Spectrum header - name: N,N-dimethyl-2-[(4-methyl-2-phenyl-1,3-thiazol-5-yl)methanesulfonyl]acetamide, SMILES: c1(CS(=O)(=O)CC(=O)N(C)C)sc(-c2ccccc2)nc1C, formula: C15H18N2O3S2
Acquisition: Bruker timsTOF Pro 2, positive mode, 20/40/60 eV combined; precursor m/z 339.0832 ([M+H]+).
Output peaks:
- ABUNDANT: 188.0535
- LESS ABUNDANT: 85.0108, 104.0499, 108.0447, 146.0606, 190.0571
- LOW ABUNDANCE: 70.9950, 115.0549, 121.0113, 147.0269, 174.0527, 275.1215, 339.0835
